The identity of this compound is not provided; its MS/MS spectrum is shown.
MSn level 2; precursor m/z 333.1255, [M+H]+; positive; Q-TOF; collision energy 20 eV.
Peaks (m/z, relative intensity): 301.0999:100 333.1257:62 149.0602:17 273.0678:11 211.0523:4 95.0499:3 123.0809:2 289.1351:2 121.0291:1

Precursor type [M+H]+; M(neutral) = 333.1255 - 1.0073 = 332.1182 Da.
Candidates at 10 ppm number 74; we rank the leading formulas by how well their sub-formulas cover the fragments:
C19H21ClO3 +0.9 ppm, 100%
C18H21O4P +1.4 ppm, 100%
C17H17FN2O4 +3.0 ppm, 100%
Tie-break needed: C17H17FN2O4 = C19H21ClO3 on fragment coverage. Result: C17H17FN2O4 (+3.0 ppm, RDBE 10).
What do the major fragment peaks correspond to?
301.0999 C16H14FN2O3+, loss of methanol (CH4O)
273.0678 C14H10FN2O3+, loss of C3H8O
211.0523 C9H8FN2O3+, loss of C8H10O
149.0602 C9H9O2+, loss of C8H9FN2O2
Explained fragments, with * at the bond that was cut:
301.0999 *C(=O)Nc1cc(NC(=O)c2cccc(OCC)c2)ccc1F
211.0523 *C(=O)Nc1ccc(F)c(NC(=O)OC)c1
149.0602 *C(=O)c1cccc(OCC)c1
The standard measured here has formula C17H17FN2O4 and structure CCOc1cccc(C(=O)Nc2ccc(F)c(NC(=O)OC)c2)c1.
